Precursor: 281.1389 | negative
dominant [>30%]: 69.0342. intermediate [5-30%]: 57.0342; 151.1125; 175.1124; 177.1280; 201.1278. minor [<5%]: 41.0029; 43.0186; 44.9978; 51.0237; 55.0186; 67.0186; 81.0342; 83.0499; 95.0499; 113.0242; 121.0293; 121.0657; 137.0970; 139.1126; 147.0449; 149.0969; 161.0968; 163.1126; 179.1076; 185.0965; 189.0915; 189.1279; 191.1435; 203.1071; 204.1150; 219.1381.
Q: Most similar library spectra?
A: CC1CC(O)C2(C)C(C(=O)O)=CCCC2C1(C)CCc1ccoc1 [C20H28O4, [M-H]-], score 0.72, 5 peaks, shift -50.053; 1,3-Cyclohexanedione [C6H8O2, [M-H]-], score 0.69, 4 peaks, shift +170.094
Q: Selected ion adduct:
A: [M-H]-
Q: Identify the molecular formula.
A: C15H22O5
Q: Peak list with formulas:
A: 201.1278 C14H17O-; 69.0342 C4H5O-; 57.0342 C3H5O-
Q: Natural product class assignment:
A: Terpenoids / Sesquiterpenoids / Lactarane sesquiterpenoids
Q: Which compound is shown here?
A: Lactarolide a
Q: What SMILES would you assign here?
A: CC1(C)CC2C(O)C3=C(CC(C)(O)C2C1)C(=O)OC3O
Q: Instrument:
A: Orbitrap ID-X
Q: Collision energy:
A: NCE 60%
